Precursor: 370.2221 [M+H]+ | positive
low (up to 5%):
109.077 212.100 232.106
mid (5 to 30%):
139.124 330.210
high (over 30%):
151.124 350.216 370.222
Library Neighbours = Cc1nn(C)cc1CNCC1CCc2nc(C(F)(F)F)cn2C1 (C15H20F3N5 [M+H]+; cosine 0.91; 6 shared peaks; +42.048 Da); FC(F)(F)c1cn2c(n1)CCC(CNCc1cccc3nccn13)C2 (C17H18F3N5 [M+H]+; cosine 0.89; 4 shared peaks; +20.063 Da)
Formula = C18H26F3N5
Precursor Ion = C18H27F3N5+
Smiles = CCCn1nc(C)c(CNCC2CCc3nc(C(F)(F)F)cn3C2)c1C
Instrument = Bruker timsTOF Pro 2
Collision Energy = 20 eV
Ccs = 175.8
